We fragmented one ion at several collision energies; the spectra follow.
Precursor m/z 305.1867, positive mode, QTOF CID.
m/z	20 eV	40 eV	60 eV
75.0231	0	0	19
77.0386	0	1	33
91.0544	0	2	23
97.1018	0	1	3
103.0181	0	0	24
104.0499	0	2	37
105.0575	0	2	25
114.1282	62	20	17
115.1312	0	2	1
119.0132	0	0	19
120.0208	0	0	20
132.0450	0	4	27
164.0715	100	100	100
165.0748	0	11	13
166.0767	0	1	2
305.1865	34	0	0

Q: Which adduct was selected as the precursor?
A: [M+H]+
Q: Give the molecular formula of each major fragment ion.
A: 164.0715 C9H10NO2+, 132.0450 C8H6NO+, 120.0208 C7H4O2+, 119.0132 C7H3O2+, 114.1282 C7H16N+, 105.0575 C7H7N+, 104.0499 C7H6N+, 103.0181 C7H3O+
Q: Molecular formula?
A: C17H24N2O3
Q: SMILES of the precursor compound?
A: COC(=O)c1ccc(NCC(=O)N2CC(C)CC(C)C2)cc1
Q: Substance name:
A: methyl 4-{[2-(3,5-dimethylpiperidin-1-yl)-2-oxoethyl]amino}benzoate
